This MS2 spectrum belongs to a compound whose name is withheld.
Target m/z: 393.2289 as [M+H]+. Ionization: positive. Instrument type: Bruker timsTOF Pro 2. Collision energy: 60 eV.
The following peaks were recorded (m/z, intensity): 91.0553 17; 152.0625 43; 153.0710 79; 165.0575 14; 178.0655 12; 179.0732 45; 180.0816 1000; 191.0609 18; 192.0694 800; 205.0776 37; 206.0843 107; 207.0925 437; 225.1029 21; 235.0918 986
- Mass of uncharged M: 392.2212
- Precursor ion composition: C23H29N4O2+
- Annotated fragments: 207.0925 C14H11N2+; 206.0843 C14H10N2+; 205.0776 C14H9N2+; 192.0694 C13H8N2+
- Which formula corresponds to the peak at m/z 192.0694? C13H8N2+
- Precursor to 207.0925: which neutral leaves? C9H18N2O2
- Which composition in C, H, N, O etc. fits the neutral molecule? C23H28N4O2
- Anyone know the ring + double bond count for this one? 12
- What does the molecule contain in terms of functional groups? amide; alcohol; tertiary amine; benzene ring; piperazine; imidazole
- Give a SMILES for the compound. CCC(CO)N1CCN(C(=O)c2ccc3c(c2)ncn3-c2cccc(C)c2)CC1
